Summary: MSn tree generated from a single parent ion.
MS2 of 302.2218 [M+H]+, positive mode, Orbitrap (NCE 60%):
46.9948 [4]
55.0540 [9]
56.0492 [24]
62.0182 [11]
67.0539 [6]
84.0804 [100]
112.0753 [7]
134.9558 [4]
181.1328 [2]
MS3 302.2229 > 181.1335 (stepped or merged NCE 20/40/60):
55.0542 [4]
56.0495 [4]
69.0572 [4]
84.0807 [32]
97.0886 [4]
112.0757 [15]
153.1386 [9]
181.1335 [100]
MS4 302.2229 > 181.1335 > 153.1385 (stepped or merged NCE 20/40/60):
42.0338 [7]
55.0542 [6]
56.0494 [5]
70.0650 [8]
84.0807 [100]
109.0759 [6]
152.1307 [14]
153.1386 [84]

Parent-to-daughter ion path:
C18H28N3O+ -(C8H11N)-> C10H17N2O+ -(CO)-> C9H17N2+
{"formula": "C18H27N3O", "smiles": "N1(C2CCCN(C(=O)Nc3cc(C)ccc3C)C2)CCCC1"}
